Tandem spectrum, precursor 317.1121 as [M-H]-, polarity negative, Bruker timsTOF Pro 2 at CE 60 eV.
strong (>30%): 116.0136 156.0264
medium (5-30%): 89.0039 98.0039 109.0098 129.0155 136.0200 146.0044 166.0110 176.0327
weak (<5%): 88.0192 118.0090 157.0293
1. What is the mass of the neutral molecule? 318.1191
2. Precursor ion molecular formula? C14H16F3N2O3-
3. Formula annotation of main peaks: 176.0327 C7H5F3NO-, 166.0110 C8H2F2NO-, 156.0264 C7H4F2NO-, 136.0200 C7H3FNO-, 116.0136 C7H2NO-
4. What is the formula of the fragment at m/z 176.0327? C7H5F3NO-
5. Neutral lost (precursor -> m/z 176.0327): C7H11NO2
6. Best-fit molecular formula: C14H17F3N2O3
7. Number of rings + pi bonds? 6
8. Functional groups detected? amide, phenol, benzene ring, trifluoromethyl
9. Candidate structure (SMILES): c1(C(F)(F)F)ccc(O)c(NC(=O)CNC(=O)C(C)(C)C)c1
